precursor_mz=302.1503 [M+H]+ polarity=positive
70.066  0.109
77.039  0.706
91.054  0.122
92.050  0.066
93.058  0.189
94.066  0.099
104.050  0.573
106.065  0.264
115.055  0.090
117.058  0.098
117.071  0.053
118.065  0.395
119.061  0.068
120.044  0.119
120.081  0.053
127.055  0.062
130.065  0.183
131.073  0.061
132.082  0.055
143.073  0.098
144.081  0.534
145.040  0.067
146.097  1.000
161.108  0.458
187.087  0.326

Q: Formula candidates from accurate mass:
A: C16H19N3O3 (+1.3 ppm), C15H24ClNO3 (-4.8 ppm), C10H21F2N3O5 (-6.3 ppm), C9H24FN5OS2 (+7.9 ppm); 31 CHNOPSFCl formulas within 10 ppm
Q: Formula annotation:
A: C16H19N3O3
Q: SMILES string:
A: CCCc1nn(C2CCCN(c3ccccc3)C2=O)c(=O)o1
Q: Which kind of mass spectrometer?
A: Bruker timsTOF Pro 2
Q: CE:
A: 60 eV
Q: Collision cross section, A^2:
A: 169.7
